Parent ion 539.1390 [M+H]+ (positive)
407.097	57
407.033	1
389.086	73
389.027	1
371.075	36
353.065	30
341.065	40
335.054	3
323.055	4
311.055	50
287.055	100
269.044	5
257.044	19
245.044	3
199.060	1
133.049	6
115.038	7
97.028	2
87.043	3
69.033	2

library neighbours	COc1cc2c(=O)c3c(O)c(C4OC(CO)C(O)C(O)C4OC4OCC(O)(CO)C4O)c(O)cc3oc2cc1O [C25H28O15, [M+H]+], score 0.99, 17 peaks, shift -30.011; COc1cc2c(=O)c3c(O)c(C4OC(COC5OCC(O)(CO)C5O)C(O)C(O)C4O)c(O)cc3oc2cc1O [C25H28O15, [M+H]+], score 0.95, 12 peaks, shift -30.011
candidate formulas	C24H26O14 (-1.0 ppm), C17H23FN6O13 (+1.9 ppm), C20H34Cl2F2N2O4S2 (+2.3 ppm), C17H23F5N4O10 (-3.2 ppm), C21H33Cl2N4O4PS (-3.7 ppm); 330 CHNOPSFCl formulas within 5 ppm
formula	C24H26O14
class	Organoheterocyclic compounds / Benzopyrans
smiles	O=c1c2cc(O)ccc2oc2cc(O)c(C3OC(CO)C(O)C(O)C3OC3OCC(O)(CO)C3O)c(O)c12
name	Sibiricaxanthone B
main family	Polygalaceae
instrument	Orbitrap ID-X
collision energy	NCE 20
